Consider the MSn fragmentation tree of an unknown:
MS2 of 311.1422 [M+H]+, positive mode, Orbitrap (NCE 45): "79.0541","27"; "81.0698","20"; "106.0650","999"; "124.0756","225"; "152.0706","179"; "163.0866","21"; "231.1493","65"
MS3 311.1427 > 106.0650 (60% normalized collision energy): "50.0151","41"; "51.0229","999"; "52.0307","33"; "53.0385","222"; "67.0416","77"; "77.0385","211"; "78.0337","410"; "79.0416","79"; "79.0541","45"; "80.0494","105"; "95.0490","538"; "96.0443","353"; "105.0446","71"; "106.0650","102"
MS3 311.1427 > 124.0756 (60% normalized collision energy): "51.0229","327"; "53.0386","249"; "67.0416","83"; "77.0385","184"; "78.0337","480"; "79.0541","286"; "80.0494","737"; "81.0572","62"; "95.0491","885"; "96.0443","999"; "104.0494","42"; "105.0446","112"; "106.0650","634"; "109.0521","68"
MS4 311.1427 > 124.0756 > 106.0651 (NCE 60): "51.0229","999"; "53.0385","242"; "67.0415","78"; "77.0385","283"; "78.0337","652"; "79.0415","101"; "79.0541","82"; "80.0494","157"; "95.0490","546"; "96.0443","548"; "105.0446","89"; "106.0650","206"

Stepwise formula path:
C15H23N2O3S+ -(C8H15NO3S)-> C7H8N+
C15H23N2O3S+ -(C8H13NO2S)-> C7H10NO+ -(H2O)-> C7H8N+
formula: C15H22N2O3S
smiles: CCc1cccnc1C(=O)N1CCCC(S(C)(=O)=O)CC1
